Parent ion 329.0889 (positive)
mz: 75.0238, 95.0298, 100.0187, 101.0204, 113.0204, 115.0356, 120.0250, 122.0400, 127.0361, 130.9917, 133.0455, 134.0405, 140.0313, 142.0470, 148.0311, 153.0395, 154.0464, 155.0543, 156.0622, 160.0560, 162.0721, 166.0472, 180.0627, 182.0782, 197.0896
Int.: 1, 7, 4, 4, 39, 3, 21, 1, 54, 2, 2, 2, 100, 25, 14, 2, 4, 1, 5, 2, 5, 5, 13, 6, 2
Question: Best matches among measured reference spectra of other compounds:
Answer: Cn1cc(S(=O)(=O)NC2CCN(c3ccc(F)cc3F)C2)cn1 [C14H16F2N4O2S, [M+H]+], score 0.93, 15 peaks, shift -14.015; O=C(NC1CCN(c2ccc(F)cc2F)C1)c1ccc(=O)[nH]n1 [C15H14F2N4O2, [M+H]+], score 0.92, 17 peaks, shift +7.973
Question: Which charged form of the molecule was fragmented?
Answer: [M+H]+
Question: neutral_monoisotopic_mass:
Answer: 328.0806
Question: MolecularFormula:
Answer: C13H14F2N4O2S
Question: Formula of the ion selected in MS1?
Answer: C13H15F2N4O2S+
Question: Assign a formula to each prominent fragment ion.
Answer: 182.0782 C10H10F2N+, 180.0627 C10H8F2N+, 166.0472 C9H6F2N+, 156.0622 C8H8F2N+, 142.0470 C7H6F2N+, 140.0313 C7H4F2N+, 127.0361 C7H5F2+, 113.0204 C6H3F2+
Question: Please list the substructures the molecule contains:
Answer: aniline nitrogen; sulfonamide; benzene ring; pyrrolidine; pyrazole; aryl fluoride
Question: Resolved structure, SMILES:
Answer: O=S(=O)(NC1CCN(c2ccc(F)cc2F)C1)c1cn[nH]c1
Question: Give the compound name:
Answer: N-[1-(2,4-difluorophenyl)pyrrolidin-3-yl]-1H-pyrazole-4-sulfonamide
Question: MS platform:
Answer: Bruker timsTOF Pro 2
Question: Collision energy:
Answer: 60 eV
Question: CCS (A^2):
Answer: 168.6
